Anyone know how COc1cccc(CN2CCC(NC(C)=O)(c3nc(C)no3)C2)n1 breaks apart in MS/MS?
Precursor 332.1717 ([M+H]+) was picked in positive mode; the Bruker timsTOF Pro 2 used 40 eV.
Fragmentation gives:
strong (>30%): 122.0608 [C7H8NO+]
medium (5-30%): 290.1617 [C14H20N5O2+] 248.1400 [C13H18N3O2+] 230.1297 [C13H16N3O+] 217.0980 [C12H13N2O2+] 206.1300 [C11H16N3O+] 189.1032 [C11H13N2O+] 174.0816 164.0833 [C8H10N3O+] 151.0875 [C8H11N2O+] 140.0826 [C6H10N3O+] 126.0792 124.0763 [C7H10NO+] 94.0659 [C6H8N+] 84.0691 [C4H8N2+] 83.0616 [C4H7N2+] 77.0394 [C6H5+]
weak (<5%): 273.1352 [C14H17N4O2+] 177.1035 [C10H13N2O+] 110.0607 [C6H8NO+]
CCS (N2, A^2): 177.6
